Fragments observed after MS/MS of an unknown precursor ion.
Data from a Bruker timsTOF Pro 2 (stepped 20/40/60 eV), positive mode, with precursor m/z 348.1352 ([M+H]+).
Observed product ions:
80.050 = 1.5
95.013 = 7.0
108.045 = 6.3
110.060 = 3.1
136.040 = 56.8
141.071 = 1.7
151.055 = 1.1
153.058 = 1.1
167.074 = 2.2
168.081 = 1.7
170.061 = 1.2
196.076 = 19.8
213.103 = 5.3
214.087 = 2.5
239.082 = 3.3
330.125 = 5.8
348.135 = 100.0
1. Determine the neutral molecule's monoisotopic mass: 347.1270
2. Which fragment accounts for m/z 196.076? C13H10NO+
3. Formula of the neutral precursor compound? C20H17N3O3
4. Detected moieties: amide; benzene ring; pyridine
5. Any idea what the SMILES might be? Cn1cc(C(=O)Nc2cccc(-c3ccc4c(c3)CCO4)n2)ccc1=O
6. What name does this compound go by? N-[6-(2,3-dihydro-1-benzofuran-5-yl)pyridin-2-yl]-1-methyl-6-oxo-1,6-dihydropyridine-3-carboxamide
